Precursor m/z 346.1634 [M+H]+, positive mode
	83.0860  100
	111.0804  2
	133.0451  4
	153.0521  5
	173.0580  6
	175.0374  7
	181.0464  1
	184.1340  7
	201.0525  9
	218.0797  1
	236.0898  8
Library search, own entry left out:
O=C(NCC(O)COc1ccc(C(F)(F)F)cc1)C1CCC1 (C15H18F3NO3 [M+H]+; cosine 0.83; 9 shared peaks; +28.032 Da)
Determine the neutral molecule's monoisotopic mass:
345.1552
Elemental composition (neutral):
C17H22F3NO3
Note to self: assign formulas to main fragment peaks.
236.0898 C10H13F3NO2+; 201.0525 C10H8F3O+; 184.1340 C10H18NO2+; 175.0374 C8H6F3O+; 83.0860 C6H11+
Canonical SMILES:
O=C(NCC(O)COc1ccc(C(F)(F)F)cc1)C1CCCCC1
MS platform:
Bruker timsTOF Pro 2
CE:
40 eV
CCS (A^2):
185.1
